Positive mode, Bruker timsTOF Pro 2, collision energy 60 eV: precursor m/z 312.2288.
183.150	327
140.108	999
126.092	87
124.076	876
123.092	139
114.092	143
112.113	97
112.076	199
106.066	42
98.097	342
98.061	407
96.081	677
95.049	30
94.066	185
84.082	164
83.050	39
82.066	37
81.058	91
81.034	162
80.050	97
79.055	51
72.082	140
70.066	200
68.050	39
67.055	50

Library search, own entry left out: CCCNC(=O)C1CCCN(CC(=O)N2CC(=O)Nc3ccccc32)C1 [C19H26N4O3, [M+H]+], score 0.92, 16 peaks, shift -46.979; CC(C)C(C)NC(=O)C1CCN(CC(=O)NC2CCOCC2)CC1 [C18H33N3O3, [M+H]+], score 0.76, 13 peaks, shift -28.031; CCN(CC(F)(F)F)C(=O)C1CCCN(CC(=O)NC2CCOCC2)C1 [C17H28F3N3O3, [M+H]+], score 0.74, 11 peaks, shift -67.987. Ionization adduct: [M+H]+. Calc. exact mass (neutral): 311.2209. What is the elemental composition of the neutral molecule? C16H29N3O3. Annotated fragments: 183.150 C10H19N2O+, 140.108 C8H14NO+, 124.076 C7H10NO+, 112.076 C6H10NO+, 98.097 C6H12N+, 98.061 C5H8NO+, 96.081 C6H10N+, 70.066 C4H8N+. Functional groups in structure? amide; tertiary amine; piperidine. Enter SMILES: CCCNC(=O)C1CCCN(CC(=O)NC2CCOCC2)C1.
